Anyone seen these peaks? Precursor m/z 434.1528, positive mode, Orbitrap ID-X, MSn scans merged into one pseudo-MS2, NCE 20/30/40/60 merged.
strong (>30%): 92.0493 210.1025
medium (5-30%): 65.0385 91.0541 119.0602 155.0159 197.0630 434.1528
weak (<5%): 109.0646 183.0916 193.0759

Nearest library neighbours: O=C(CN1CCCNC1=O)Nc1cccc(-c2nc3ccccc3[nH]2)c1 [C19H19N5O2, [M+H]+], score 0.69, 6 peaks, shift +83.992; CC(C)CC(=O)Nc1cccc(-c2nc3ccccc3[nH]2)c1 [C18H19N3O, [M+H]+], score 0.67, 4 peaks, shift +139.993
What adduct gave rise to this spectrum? [M+H]+
Candidate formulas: C12H23F4N9S2 (+0.3 ppm), C24H23N3O3S (-1.1 ppm), C14H29FN3O7PS (+1.7 ppm), C9H24F5N9OS2 (-2.3 ppm); 100 CHNOPSFCl formulas within 5 ppm
Give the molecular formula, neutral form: C24H23N3O3S
Ion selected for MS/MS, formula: C24H24N3O3S+
Main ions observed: 210.1025 C13H12N3+, 92.0493 C6H6N+, 91.0541 C7H7+
Any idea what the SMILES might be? Cc1ccc(S(=O)(=O)CCCC(=O)Nc2ccccc2-c2nc3ccccc3[nH]2)cc1
